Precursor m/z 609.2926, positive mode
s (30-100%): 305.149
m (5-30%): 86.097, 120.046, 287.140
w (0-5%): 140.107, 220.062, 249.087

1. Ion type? [2M+H]+
2. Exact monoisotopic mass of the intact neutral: 304.1423
3. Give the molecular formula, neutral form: C16H20N2O4
4. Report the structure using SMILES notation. CC(C)CN1CC(C(=O)Nc2cccc(C(=O)O)c2)CC1=O
5. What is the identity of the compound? 3-[1-(2-methylpropyl)-5-oxopyrrolidine-3-amido]benzoic acid
6. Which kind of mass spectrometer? Bruker timsTOF Pro 2
7. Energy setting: 40 eV
8. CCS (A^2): 238.3
